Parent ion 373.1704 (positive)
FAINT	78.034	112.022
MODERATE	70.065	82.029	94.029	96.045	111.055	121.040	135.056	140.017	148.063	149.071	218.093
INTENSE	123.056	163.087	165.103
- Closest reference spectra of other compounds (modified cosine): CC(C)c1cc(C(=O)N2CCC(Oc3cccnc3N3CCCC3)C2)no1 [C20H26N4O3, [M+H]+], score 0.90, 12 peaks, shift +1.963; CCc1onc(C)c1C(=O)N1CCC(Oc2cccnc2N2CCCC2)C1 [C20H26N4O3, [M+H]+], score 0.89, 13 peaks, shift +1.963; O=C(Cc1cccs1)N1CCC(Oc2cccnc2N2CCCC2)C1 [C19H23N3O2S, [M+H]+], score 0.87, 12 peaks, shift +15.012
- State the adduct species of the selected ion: [M+H]+
- Formulas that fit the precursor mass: C15H27ClF2N2O4 (+1.0 ppm), C19H24N4O2S (+3.0 ppm), C18H26ClFN2O3 (+4.1 ppm); 83 CHNOPSFCl formulas within 10 ppm
- Based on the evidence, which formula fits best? C19H24N4O2S
- Notable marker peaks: 70.065 = pyrrolinium (proline/pyrrolidine immonium)
- Groups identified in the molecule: urea, pyridine, pyrrolidine, thiophene
- Resolved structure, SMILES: Cc1cscc1NC(=O)N1CCC(Oc2cccnc2N2CCCC2)C1
- MS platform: Bruker timsTOF Pro 2
- CE: 60 eV
- Collision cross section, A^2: 181.0
